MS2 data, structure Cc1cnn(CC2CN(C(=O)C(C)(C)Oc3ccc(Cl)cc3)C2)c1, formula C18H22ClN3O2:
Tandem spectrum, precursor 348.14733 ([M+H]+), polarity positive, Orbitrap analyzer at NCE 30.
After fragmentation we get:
56.04942 4 C3H6N+
69.05722 3 C4H7N+
96.06814 3 C5H8N2+
121.07604 100 C7H9N2+
126.09124 3 C7H12NO+
134.08393 6 C8H10N2+
135.09175 5 C8H11N2+
138.09144 6 C8H12NO+
139.09924 3 C8H13NO+
150.10267 12 C8H12N3+
152.11847 2 C8H14N3+
153.10232 9
162.10270 13 C9H12N3+
178.09781 5 C9H12N3O+
192.14973 66 C11H18N3+
220.14488 28 C12H18N3O+
221.15264 70
348.14752 25 C18H23ClN3O2+
